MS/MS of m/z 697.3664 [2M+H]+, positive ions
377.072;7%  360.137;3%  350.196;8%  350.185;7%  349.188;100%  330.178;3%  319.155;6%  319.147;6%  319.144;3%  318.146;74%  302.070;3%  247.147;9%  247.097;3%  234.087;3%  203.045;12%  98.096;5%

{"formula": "C17H24N4O4", "smiles": "CNC(=O)NC(=O)CNc1cccc(C(=O)N2CCCC(CO)C2)c1", "instrument": "Bruker timsTOF Pro 2", "collision_energy": "20/40/60 eV combined", "ccs": "247.8"}
